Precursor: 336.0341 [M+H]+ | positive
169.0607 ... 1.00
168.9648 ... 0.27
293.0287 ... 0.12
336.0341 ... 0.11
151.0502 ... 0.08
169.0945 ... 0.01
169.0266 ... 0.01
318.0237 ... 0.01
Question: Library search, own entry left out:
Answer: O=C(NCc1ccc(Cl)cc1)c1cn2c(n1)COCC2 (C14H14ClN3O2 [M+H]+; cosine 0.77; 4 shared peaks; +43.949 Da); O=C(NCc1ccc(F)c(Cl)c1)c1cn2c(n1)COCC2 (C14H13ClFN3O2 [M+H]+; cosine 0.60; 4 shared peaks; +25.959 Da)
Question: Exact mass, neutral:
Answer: 335.0269
Question: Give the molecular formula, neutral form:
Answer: C14H14BrN3O2
Question: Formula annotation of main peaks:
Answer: 168.9648 C7H6Br+; 151.0502 C7H7N2O2+
Question: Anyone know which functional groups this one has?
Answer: amide, benzene ring, imidazole, aryl bromide
Question: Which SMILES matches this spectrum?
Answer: O=C(NCc1cccc(Br)c1)c1cn2c(n1)COCC2
Question: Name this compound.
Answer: N-[(3-BROMOPHENYL)METHYL]-5H,6H,8H-IMIDAZO[2,1-C][1,4]OXAZINE-2-CARBOXAMIDE
Question: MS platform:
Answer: Orbitrap ID-X
Question: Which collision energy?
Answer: NCE 30
